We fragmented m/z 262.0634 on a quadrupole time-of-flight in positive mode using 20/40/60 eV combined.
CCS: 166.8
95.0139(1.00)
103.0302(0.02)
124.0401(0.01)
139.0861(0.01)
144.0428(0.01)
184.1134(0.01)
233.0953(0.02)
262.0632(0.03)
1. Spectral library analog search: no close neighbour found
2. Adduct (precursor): [M+H-CH3OH]+
3. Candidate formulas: C10H13F2N3O5 (0.0 ppm), C15H16ClNO3 (+1.6 ppm), C13H18ClF2NS (+2.3 ppm), C11H17F2N3S2 (-2.9 ppm), C8H18F2NO6P (-5.6 ppm); 42 CHNOPSFCl formulas within 10 ppm
4. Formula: C15H16ClNO3
5. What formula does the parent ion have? C14H13ClNO2+
6. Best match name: N-[1-(4-chlorophenyl)-1-methoxypropan-2-yl]furan-3-carboxamide
7. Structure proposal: COC(c1ccc(Cl)cc1)C(C)NC(=O)c1ccoc1
